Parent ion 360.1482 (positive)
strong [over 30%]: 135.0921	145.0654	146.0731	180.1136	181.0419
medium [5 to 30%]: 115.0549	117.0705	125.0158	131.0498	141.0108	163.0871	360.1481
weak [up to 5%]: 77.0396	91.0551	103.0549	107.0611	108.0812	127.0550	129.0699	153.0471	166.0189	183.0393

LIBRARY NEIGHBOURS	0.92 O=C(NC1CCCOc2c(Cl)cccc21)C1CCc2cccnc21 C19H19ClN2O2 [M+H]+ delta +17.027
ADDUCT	[M+H]+
FORMULA	C19H22ClN3O2
PRECURSOR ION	C19H23ClN3O2+
SMILES	c12c(Cl)cccc1C(NC(=O)Cc1n[nH]c3c1CCCC3)CCCO2
INSTRUMENT	Bruker timsTOF Pro 2
COLLISION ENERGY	stepped 20/40/60 eV
CCS	193.1
